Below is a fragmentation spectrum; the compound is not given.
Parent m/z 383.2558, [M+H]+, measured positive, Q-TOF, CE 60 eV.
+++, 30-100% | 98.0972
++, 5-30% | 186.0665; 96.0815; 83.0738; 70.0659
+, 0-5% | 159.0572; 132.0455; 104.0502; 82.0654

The [M+H]+ assignment implies a neutral mass of 383.2558 - 1.0073 = 382.2485 Da.
Note: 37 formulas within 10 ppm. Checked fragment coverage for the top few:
C13H32ClFN10 +0.3 ppm, 98%
C21H30N6O +1.1 ppm, 100%
C18H31FN6O2 -1.9 ppm, 95%
C19H35N4O2P -3.2 ppm, 95%
C16H30F4N6 +4.5 ppm, 95%
Formula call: C21H30N6O | +1.1 ppm | RDBE 10
Which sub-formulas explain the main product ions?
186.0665 C10H8N3O+, loss of C11H23N3
98.0972 C6H12N+, loss of C15H19N5O
96.0815 C6H10N+, loss of C15H21N5O
83.0738 C5H9N+, loss of C16H22N5O
70.0659 C4H8N+, loss of C17H23N5O
This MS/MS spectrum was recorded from Cc1cc(-n2cncn2)ccc1C(=O)NC1CCN(C2CCN(C)CC2)CC1, which has the formula C21H30N6O.
